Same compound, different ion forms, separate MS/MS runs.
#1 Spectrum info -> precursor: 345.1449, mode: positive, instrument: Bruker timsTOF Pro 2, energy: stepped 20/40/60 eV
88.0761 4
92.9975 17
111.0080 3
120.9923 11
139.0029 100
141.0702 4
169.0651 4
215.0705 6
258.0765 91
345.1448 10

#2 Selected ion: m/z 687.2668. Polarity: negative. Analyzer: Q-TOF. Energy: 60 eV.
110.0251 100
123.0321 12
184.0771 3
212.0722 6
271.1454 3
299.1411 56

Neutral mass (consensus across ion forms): 344.1376 from 345.1449 as [M+H]+; 344.1370 from 687.2668 as [2M-H]-
- So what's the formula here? C18H20N2O5
- Label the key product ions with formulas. from the [2M-H]- precursor, 299.1411 C17H19N2O3-, 212.0722 C13H10NO2-, 110.0251 C5H4NO2-
- Structure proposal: O=C(O)c1coc(C(=O)NCC(c2ccccc2)N2CCOCC2)c1
